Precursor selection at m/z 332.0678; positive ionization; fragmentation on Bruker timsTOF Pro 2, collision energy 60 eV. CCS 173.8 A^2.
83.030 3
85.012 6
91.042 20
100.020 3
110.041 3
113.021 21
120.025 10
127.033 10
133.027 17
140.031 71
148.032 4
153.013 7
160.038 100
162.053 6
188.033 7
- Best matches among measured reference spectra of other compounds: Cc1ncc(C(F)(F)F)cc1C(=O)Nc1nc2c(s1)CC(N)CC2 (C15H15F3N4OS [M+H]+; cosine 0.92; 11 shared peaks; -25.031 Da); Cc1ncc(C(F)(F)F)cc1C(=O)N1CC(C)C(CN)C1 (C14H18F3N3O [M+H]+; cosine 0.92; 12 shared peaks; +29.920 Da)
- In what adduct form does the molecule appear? [M+H]+
- State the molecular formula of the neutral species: C13H12F3N3O2S
- Give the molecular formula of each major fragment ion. 188.033 C8H5F3NO+; 162.053 C7H7F3N+; 160.038 C7H5F3N+
- Best-matching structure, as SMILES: C(CO)c1csc(NC(=O)c2cc(C(F)(F)F)cnc2C)n1
- Substance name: N-[4-(2-hydroxyethyl)-1,3-thiazol-2-yl]-2-methyl-5-(trifluoromethyl)pyridine-3-carboxamide
